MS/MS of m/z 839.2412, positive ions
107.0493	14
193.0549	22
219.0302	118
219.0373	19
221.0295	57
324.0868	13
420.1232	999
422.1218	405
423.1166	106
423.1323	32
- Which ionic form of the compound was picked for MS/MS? [2M+H]+
- MONOISOTOPIC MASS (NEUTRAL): 419.1149
- Neutral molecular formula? C22H18ClN5O2
- Molecular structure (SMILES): Cc1cc(Oc2ncccn2)ccc1NC(=O)c1cn(C)nc1-c1ccccc1Cl
- MS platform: Bruker timsTOF Pro 2
- CE: stepped 20/40/60 eV
- CCS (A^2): 286.9
